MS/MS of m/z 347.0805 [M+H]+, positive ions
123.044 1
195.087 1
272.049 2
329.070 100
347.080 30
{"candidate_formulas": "C13H16FN2O6P (+0.6 ppm), C15H14N4O4S (-1.0 ppm), C10H21Cl2N4O3P (+1.1 ppm), C16H15F4O2P (-3.9 ppm); 55 CHNOPSFCl formulas within 5 ppm", "formula": "C15H14N4O4S", "precursor_ion": "C15H15N4O4S+", "groups": "carboxylic acid; benzene ring; imidazole; pyrimidine", "smiles": "c1cccc(Sc2nc3c(=O)n(C)c(=O)n(C)c3n2C)c1C(=O)O", "name": "2-[(1,3,9-trimethyl-2,6-dioxo-2,3,6,9-tetrahydro-1H-purin-8-yl)sulfanyl]benzoic acid", "instrument": "Orbitrap ID-X", "collision_energy": "NCE 20"}
